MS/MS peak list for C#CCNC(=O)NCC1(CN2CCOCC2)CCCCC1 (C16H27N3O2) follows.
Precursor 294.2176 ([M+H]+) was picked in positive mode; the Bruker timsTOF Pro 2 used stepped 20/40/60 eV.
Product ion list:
{"peakList": [[294.2183,999,"C16H28N3O2+"],[239.1759,476,"C13H23N2O2+"],[196.1700,176,"C12H22NO+"],[213.1968,148,"C12H25N2O+"],[100.0760,116,"C5H10NO+"],[88.0756,104,"C4H10NO+"],[109.1015,96,"C8H13+"],[207.1496,82,"C12H19N2O+"],[126.1282,73,"C8H16N+"],[67.0542,73,"C5H7+"],[81.0700,33,"C6H9+"],[70.0652,21,"C4H8N+"]]}
CCS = 168.6
